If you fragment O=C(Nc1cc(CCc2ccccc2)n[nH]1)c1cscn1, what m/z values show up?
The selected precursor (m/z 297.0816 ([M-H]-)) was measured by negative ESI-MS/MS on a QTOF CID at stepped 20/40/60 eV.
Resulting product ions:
212.0832 100
121.0282 52
297.0820 52
263.0940 32
CCS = 178.2
